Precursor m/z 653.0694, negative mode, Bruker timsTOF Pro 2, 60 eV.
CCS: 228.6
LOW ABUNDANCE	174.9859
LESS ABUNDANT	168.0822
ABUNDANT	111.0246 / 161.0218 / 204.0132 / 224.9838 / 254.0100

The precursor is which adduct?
[2M-H]-
Which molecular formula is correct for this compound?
C11H12F3NO5S
Detected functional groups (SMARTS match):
carboxylic acid; sulfonamide; benzene ring; aryl fluoride
Assigned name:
2-[N-methyl-2-(difluoromethoxy)-5-fluorobenzenesulfonamido]propanoic acid
Can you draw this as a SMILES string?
CC(C(=O)O)N(C)S(=O)(=O)c1cc(F)ccc1OC(F)F
